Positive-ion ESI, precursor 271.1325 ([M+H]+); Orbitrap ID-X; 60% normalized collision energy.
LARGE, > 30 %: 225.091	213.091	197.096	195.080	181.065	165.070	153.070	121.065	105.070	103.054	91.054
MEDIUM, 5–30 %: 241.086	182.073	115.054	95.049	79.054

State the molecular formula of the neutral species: C17H18O3. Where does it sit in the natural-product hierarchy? Shikimates and Phenylpropanoids > Stilbenoids. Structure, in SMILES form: COc1ccc(C=Cc2cc(OC)cc(OC)c2)cc1.
